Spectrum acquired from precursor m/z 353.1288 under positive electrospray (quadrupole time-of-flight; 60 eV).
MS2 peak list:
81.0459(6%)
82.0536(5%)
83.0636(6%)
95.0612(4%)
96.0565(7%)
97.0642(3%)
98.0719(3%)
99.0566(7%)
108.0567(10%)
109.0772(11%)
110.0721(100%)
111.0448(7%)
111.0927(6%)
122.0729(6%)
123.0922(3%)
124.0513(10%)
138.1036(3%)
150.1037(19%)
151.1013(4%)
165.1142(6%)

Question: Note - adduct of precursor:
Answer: [M+H]+
Question: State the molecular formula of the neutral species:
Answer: C15H20N4O4S
Question: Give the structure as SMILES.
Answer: O=S(=O)(NC1CCCN(c2ccnn2C)C1=O)c1cc(C)oc1C
